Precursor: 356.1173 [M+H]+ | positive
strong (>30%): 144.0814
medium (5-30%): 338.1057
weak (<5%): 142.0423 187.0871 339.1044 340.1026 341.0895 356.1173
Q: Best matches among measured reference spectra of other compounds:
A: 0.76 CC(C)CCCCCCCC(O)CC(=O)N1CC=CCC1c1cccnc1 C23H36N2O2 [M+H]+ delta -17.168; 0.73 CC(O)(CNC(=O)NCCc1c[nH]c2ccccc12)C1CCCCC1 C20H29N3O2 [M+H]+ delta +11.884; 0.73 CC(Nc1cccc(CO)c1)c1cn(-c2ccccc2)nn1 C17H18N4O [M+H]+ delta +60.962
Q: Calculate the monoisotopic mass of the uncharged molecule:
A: 355.1088
Q: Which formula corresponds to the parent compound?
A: C19H18ClN3O2
Q: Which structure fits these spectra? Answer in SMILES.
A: Cc1ccc(NC(=O)C(=O)NCCc2c[nH]c3ccccc23)cc1Cl
Q: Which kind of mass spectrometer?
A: Bruker timsTOF Pro 2
Q: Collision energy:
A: 20 eV
Q: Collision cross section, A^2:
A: 188.0
